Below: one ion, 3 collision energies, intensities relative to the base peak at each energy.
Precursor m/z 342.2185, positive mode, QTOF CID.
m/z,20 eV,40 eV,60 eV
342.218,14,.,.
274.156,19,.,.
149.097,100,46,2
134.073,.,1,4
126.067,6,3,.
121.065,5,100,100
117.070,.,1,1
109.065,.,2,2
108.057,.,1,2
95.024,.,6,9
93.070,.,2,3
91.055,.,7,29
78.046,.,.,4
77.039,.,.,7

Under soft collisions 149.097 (C10H13O+) leads; under hard collisions 121.065 (C8H9O+) leads.
Q: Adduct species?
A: [M+H]+
Q: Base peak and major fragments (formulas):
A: 274.156 C15H20N3O2+, 149.097 C10H13O+, 121.065 C8H9O+, 91.055 C7H7+
Q: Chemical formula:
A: C20H27N3O2
Q: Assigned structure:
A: COc1ccc(CC(C)N(C)C(=O)c2ccnn2C2CCCC2)cc1
